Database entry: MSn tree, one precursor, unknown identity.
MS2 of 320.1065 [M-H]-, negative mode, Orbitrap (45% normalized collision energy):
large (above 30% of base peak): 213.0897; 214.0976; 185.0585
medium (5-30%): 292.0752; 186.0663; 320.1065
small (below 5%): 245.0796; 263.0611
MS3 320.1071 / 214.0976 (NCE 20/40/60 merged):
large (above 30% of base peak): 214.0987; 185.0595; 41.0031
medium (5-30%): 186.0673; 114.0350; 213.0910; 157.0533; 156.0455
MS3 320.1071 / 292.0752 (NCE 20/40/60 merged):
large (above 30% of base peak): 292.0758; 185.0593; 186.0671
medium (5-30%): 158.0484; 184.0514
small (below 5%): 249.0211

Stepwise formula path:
C15H18N3O3S-, minus C3H6O2S gives C12H12N3O-
C15H18N3O3S-, minus C2H4 gives C13H14N3O3S-
Question: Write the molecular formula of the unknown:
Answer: C15H19N3O3S
Question: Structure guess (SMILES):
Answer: CCCS(=O)(=O)Nc1cccc(-c2ccc(OCC)nn2)c1
